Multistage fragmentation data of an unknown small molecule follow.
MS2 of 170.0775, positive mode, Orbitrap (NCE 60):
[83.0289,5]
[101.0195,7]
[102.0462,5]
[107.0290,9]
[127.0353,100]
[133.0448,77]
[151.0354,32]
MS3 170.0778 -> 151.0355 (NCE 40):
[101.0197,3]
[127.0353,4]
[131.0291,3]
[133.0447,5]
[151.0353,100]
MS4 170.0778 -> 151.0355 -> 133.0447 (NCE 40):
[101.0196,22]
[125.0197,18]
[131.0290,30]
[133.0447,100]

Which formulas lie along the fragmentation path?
C9H10F2N+ -(H5N)-> C9H5F2+
adduct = [M+H]+
formula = C9H9F2N
smiles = c1cc(F)c(F)cc1C1CC1N
